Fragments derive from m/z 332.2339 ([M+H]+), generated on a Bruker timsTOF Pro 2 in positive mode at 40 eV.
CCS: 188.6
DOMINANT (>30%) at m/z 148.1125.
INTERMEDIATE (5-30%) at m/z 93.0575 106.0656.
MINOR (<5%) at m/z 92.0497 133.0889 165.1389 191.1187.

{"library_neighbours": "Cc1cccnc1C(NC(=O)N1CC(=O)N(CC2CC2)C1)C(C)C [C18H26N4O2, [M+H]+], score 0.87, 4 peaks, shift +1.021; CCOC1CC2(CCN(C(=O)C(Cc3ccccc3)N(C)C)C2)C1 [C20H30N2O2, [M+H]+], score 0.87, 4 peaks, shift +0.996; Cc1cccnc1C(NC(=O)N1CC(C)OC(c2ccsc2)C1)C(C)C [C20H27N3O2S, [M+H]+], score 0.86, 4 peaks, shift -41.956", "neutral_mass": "331.2260", "candidate_formulas": "C16H30FN3O3 (-1.5 ppm), C19H29N3O2 (+2.0 ppm), C17H34NO3P (-3.0 ppm); 13 CHNOPSFCl formulas within 10 ppm", "formula": "C19H29N3O2", "fragments": "191.1187 C11H15N2O+; 165.1389 C10H17N2+; 148.1125 C10H14N+; 106.0656 C7H8N+; 93.0575 C6H7N+", "groups": "urea, pyridine", "name": "3-(2-cyclopropyloxan-4-yl)-1-[3-methyl-1-(pyridin-2-yl)butyl]urea", "smiles": "CC(C)CC(NC(=O)NC1CCOC(C2CC2)C1)c1ccccn1"}
